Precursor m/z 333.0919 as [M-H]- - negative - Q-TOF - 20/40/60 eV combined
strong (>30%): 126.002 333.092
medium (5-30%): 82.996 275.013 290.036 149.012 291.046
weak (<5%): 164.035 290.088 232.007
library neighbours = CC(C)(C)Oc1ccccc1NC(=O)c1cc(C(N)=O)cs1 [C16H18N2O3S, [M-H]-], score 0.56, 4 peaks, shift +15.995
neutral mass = 334.0987
formula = C16H18N2O4S
smiles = COc1ccc(OC(C)C)c(NC(=O)c2cc(C(N)=O)cs2)c1
